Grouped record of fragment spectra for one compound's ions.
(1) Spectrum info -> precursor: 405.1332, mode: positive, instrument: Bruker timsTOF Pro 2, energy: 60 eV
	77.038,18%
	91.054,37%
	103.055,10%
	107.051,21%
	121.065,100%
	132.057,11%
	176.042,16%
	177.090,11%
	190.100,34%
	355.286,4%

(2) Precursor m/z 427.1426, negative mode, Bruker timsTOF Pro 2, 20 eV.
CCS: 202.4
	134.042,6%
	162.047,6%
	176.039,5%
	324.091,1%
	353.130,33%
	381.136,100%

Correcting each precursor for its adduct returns 382.1440 from 405.1332 as [M+Na]+; 382.1444 from 427.1426 as [M+HCOO]-.
Formula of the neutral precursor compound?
C20H19FN4O3
Assign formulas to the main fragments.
from the [M+HCOO]- precursor, 381.136 C20H18FN4O3-, 162.047 C8H5FN3-
Give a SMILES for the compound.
CCOc1ccc2c(c1)C(NC(=O)c1cn(-c3ccc(F)cc3)nn1)CCO2
